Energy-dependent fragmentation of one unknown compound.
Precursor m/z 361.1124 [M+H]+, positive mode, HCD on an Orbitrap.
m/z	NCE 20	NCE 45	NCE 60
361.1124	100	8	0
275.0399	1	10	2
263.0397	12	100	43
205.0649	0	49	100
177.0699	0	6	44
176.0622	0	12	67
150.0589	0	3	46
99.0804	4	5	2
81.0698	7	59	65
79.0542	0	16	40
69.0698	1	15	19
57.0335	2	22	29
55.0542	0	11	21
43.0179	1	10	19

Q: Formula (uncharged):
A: C17H17FN4O2S
Q: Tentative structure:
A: O=c1c2nnc(SCC3CCCOC3)n2ccn1-c1ccc(F)cc1
